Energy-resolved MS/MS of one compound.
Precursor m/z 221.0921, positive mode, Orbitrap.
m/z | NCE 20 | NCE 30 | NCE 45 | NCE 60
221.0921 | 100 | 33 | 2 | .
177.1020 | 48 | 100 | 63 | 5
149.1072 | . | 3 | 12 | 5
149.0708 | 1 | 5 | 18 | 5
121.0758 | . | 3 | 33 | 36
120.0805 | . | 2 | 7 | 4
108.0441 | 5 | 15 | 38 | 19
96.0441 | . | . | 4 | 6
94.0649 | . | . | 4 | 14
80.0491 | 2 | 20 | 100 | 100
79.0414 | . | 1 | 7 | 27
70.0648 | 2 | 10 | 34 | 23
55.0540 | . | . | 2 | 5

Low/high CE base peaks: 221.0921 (C11H13N2O3+) / 80.0491 (C5H6N+).
- Ion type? [M+H]+
- Fragmentation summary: 177.1020 C10H13N2O+, 149.1072 C9H13N2+, 149.0708 C8H9N2O+, 121.0758 C7H9N2+, 108.0441 C6H6NO+, 80.0491 C5H6N+, 79.0414 C5H5N+, 70.0648 C4H8N+
- Write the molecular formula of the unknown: C11H12N2O3
- Resolved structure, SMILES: O=C(O)C1CCCN1C(=O)c1ccncc1
